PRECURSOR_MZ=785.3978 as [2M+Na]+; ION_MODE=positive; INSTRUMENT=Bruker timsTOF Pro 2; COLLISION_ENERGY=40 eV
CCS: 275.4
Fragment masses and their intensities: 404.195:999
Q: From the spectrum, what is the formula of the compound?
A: C22H27N3O3
